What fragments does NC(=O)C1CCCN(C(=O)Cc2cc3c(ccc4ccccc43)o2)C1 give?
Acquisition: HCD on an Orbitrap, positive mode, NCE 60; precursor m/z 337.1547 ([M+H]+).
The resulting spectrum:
56.0494		4 [C3H6N+]
84.0806		32 [C5H10N+]
100.0756		3 [C5H10NO+]
112.0756		12 [C6H10NO+]
129.1021		3 [C6H13N2O+]
152.0620		7 [C12H8+]
153.0698		34 [C12H9+]
181.0648		100 [C13H9O+]
209.0599		10 [C14H9O2+]
221.0598		5 [C15H9O2+]
